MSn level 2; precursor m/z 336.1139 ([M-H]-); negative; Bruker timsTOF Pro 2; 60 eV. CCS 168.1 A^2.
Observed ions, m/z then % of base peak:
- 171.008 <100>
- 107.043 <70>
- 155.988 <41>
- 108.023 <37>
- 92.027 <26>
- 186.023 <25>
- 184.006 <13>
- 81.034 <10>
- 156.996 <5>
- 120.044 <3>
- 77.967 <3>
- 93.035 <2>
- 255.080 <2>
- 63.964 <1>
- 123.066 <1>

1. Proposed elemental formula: C14H19N5O3S
2. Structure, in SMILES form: COc1ccc(S(=O)(=O)N2CCN(Cc3nc[nH]n3)CC2)cc1
3. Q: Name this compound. 1-(4-methoxybenzenesulfonyl)-4-[(1H-1,2,4-triazol-3-yl)methyl]piperazine
